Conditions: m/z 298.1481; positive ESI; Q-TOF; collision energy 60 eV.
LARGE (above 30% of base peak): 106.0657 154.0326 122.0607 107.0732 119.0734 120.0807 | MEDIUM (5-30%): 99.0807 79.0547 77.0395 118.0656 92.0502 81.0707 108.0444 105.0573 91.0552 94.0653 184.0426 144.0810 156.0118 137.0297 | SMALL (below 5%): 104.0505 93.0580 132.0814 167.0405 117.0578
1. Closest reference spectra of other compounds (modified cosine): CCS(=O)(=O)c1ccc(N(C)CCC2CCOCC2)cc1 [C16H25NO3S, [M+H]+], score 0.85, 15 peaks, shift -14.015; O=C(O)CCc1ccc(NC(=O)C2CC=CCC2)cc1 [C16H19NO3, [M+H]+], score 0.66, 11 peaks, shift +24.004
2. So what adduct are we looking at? [M+H]+
3. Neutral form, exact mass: 297.1399
4. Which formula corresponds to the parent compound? C15H23NO3S
5. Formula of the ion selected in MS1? C15H24NO3S+
6. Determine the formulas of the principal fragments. 154.0326 C7H8NOS+, 107.0732 C7H9N+, 106.0657 C7H8N+
7. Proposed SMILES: CCS(=O)(=O)c1ccc(N(C)CC2CCOCC2)cc1
